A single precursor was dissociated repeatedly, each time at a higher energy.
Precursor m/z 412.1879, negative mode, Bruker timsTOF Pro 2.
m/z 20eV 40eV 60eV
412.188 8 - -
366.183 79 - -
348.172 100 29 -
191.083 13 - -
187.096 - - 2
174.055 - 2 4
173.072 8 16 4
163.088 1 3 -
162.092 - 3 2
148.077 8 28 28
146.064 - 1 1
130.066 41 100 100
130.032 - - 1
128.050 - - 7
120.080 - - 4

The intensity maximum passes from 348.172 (C21H22N3O2-) at low energy to 130.066 (C9H8N-) at high energy.
{"adduct": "[M+HCOO]-", "formula": "C21H25N3O3", "smiles": "CN(C)C(=O)c1cccc(CCNC(=O)NC2c3ccccc3CC2O)c1"}
